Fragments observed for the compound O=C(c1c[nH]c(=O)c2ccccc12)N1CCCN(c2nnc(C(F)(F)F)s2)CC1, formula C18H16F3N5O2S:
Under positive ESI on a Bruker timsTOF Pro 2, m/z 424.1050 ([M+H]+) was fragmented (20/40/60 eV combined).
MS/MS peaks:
> 30 %: 172.0405 | 5–30 %: 89.0394; 144.0453; 253.0739 [C8H12F3N4S+]; 424.1061 [C18H17F3N5O2S+] | ≤ 5 %: 210.0319 [C6H7F3N3S+]
